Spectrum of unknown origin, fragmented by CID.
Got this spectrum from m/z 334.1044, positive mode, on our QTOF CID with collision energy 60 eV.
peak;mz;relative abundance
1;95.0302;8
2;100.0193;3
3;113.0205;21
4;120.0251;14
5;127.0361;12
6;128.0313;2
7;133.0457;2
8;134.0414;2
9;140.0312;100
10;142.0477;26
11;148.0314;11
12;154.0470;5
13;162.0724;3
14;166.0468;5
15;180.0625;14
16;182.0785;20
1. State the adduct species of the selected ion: [M+H]+
2. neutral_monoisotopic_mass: 333.0959
3. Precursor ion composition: C13H18F2N3O3S+
4. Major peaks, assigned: 182.0785 C10H10F2N+, 180.0625 C10H8F2N+, 166.0468 C9H6F2N+, 154.0470 C8H6F2N+, 142.0477 C7H6F2N+, 140.0312 C7H4F2N+, 127.0361 C7H5F2+, 113.0205 C6H3F2+
5. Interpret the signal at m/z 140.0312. C7H4F2N+
6. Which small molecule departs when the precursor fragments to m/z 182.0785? C3H8N2O3S
7. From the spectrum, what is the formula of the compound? C13H17F2N3O3S
8. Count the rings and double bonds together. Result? 6
9. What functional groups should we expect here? amide; aniline nitrogen; sulfonamide; benzene ring; pyrrolidine; aryl fluoride
10. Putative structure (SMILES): CS(=O)(=O)NCC(=O)NC1CCN(c2ccc(F)cc2F)C1
11. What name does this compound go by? N-[1-(2,4-difluorophenyl)pyrrolidin-3-yl]-2-methanesulfonamidoacetamide
